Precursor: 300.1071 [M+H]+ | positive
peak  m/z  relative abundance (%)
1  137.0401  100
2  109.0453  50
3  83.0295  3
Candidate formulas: C12H12F3N5O (+1.4 ppm), C14H18FNO3S (+2.3 ppm), C11H17ClF3N3O (-4.7 ppm), C14H13N5O3 (-6.7 ppm); 34 CHNOPSFCl formulas within 10 ppm. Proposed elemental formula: C14H18FNO3S. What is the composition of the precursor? C14H19FNO3S+. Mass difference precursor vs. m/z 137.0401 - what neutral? C6H13NO2S. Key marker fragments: 109.0453 = fluorobenzyl. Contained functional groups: amide, sulfone, benzene ring, aryl fluoride. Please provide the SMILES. Cc1cc(F)ccc1C(=O)N1CCC(C)S(=O)(=O)CC1. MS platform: Bruker timsTOF Pro 2. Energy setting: 40 eV. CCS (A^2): 163.9.
